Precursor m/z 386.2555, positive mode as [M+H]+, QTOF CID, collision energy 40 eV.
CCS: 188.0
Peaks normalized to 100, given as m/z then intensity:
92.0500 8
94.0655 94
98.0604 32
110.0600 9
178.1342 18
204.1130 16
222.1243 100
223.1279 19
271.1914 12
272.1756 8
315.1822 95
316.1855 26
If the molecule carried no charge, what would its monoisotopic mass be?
385.2478
Annotated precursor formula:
C21H32N5O2+
Which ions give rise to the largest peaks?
315.1822 C17H23N4O2+, 271.1914 C16H23N4+, 222.1243 C11H16N3O2+, 204.1130 C11H14N3O+, 178.1342 C10H16N3+, 110.0600 C6H8NO+, 98.0604 C5H8NO+, 94.0655 C6H8N+
What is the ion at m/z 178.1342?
C10H16N3+
Determine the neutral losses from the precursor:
C4H9N (pyrrolidine) to 315.1822
Formula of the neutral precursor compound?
C21H31N5O2
How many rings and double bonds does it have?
9
Groups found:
amide, tertiary amine, urea, pyridine, piperidine, piperazine, pyrrolidine
Identify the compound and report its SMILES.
O=C(C1CCN(C(=O)N2CCCC2)CC1)N1CCN(Cc2cccnc2)CC1
